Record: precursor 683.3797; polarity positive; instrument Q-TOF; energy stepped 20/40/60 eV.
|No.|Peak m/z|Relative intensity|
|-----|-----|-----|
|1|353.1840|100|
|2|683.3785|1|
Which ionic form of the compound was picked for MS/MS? [2M+Na]+. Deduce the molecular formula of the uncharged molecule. C19H26N2O3. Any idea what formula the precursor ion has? C38H52N4NaO6+.
